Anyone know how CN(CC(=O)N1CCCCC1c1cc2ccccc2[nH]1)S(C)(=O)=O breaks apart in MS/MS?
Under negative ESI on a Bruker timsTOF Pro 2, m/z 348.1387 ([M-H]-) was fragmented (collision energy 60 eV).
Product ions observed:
30-100%: m/z 78.9859
5-30%: m/z 63.9624 116.0521
0-5%: m/z 130.0650 142.0678 199.1236
CCS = 193.5
